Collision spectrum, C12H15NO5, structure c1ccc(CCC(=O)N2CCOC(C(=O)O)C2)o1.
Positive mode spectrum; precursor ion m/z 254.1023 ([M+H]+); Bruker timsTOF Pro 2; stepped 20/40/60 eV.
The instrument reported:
81.034 75 C5H5O+
86.061 52 C4H8NO+
95.050 6 C6H7O+
123.044 3 C7H7O2+
132.066 100 C5H10NO3+
208.098 13 C11H14NO3+
254.103 31 C12H16NO5+
